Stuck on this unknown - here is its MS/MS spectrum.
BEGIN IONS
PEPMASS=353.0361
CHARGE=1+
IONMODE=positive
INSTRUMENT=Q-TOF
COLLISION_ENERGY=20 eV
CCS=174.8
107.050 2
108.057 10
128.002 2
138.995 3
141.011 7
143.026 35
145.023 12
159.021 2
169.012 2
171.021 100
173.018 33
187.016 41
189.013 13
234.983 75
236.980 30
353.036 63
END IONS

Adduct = [M+H]+
Formula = C15H13ClN2O4S
Smiles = O=S(=O)(c1cc(OC)c(Cl)cc1OC)n1cnc2ccccc21
